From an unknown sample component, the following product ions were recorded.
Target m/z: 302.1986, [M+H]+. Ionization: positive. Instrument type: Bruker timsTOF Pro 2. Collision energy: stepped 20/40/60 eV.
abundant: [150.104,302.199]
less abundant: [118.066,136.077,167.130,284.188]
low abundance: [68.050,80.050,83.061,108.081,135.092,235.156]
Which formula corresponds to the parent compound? C16H23N5O
Any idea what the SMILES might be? c1ccn(CCCC(=O)NC2CCCn3nc(CC)nc32)c1
Name: N-{2-ethyl-5H,6H,7H,8H-[1,2,4]triazolo[1,5-a]pyridin-8-yl}-4-(1H-pyrrol-1-yl)butanamide
